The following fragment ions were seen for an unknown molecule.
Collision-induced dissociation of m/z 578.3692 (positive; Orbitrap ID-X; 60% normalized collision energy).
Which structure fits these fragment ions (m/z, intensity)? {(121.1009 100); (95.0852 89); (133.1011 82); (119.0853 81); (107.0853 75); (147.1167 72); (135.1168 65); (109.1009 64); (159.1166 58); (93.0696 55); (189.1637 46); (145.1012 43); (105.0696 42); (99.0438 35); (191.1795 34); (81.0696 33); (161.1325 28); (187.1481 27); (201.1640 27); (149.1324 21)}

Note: [M+NH4]+ assumed; M = 578.3692 - 18.0338 = 560.3354 Da.
Candidates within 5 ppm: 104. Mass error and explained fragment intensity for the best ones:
C28H45ClN8O2 0.0 ppm, 100%
C33H52O3S2 -0.7 ppm, 100%
C32H48O8 +0.8 ppm, 100%
C33H44N4O4 -1.6 ppm, 100%
Tied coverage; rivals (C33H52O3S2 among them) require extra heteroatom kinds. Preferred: C32H48O8, +0.8 ppm, RDBE 9.
Interpreting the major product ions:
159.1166 C12H15+, loss of C20H37NO8
147.1167 C11H15+, loss of C21H37NO8
135.1168 C10H15+, loss of C22H37NO8
133.1011 C10H13+, loss of C22H39NO8
121.1009 C9H13+, loss of C23H39NO8
119.0853 C9H11+, loss of C23H41NO8
109.1009 C8H13+, loss of C24H39NO8
107.0853 C8H11+, loss of C24H41NO8
95.0852 C7H11+, loss of C25H41NO8
Biosynthesis-based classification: Terpenoids > Triterpenoids > Dammarane and Protostane triterpenoids
With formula C32H48O8, the structure that explains the spectrum is CC(=O)OC1CC2C3(C)CCC(OC(=O)CC(=O)O)C(C)(C)C3CCC2(C)C2(C)CCC(C3(C)CCC(=O)O3)C12.
